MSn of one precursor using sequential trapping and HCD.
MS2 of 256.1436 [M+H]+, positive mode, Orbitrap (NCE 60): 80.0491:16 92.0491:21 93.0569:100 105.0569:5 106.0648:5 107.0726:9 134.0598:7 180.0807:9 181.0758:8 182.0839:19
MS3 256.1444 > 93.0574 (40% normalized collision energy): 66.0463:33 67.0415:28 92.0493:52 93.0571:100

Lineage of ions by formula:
C15H18N3O+ -(C9H11N2O)-> C6H7N+
1. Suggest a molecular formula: C15H17N3O
2. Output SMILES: CNC(=O)c1ccc(C)c(NCc2ccncc2)c1
